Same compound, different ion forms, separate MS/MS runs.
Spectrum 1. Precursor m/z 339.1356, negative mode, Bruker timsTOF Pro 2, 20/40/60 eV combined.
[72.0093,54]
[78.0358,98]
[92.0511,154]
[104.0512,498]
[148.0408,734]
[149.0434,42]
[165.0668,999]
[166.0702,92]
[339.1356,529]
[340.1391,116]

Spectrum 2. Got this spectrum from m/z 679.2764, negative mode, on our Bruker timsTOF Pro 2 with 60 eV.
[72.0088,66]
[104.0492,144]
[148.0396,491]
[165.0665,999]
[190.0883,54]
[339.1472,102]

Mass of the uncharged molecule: 340.1429 from 339.1356 as [M-H]-, 340.1418 from 679.2764 as [2M-H]-.
1. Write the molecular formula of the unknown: C19H20N2O4
2. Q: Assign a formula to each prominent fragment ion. from the [2M-H]- precursor, 190.0883 C11H12NO2-; 165.0665 C8H9N2O2-; 148.0396 C8H6NO2-; 104.0492 C7H6N-; 72.0088 C2H2NO2-
3. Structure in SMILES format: O=C(Cc1ccc2c(c1)CCCO2)NC(Cc1ccncc1)C(=O)O
